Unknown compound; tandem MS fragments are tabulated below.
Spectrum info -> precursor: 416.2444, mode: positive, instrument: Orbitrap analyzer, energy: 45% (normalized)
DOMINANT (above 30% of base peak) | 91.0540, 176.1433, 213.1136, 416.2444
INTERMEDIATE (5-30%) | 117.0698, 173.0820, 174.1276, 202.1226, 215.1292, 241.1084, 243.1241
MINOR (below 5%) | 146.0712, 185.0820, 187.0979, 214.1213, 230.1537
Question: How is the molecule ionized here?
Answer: [M+H]+
Question: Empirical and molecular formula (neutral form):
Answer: C25H29N5O
Question: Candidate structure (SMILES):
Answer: O=C(C1CCCN(c2cnc3nccnc3c2)C1)N1CCC(Cc2ccccc2)CC1
Question: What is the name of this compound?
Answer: 3-(4-BENZYLPIPERIDINE-1-CARBONYL)-1-{PYRIDO[2,3-B]PYRAZIN-7-YL}PIPERIDINE
